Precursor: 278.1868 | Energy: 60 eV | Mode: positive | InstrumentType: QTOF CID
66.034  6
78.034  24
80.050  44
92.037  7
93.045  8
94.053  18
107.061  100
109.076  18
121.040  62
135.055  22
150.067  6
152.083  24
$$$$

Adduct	[M+H]+
Formula	C15H23N3O2
Name	6-(methylamino)-N-[1-(oxan-4-yl)propyl]pyridine-3-carboxamide
Smiles	CCC(NC(=O)c1ccc(NC)nc1)C1CCOCC1
